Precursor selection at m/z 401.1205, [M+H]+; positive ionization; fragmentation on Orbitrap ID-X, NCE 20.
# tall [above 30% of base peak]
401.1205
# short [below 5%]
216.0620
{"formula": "C23H14F2N4O", "smiles": "O=c1c2cnn(-c3ccccc3)c2nc(-c2ccccc2F)n1-c1ccc(F)cc1"}
